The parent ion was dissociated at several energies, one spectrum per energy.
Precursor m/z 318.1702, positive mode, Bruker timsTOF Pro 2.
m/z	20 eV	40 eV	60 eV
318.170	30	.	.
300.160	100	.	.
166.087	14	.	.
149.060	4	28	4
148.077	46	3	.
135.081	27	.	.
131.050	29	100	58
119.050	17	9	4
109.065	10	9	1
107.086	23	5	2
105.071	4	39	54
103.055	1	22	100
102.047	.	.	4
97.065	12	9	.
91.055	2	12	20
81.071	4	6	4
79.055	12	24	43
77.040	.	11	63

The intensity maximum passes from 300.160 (C18H22NO3+) at low energy to 103.055 (C8H7+) at high energy.
1. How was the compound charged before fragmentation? [M+H]+
2. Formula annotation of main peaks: 300.160 C18H22NO3+; 166.087 C9H12NO2+; 149.060 C9H9O2+; 148.077 C9H10NO+; 135.081 C9H11O+; 131.050 C9H7O+; 119.050 C8H7O+; 109.065 C7H9O+
3. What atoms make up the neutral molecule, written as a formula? C18H23NO4
4. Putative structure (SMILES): O=C(O)c1ccc(CCNC(=O)C2CC2C2CCOCC2)cc1
